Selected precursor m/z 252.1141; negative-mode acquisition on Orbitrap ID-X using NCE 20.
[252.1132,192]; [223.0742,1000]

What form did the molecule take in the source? [M-H]-
Q: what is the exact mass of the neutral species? 253.1215
Suggest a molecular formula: C15H15N3O
Main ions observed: 223.0742 C13H9N3O-
Compound: Ethacridine
Best-matching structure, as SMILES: CCOc1ccc2nc3cc(N)ccc3c(N)c2c1
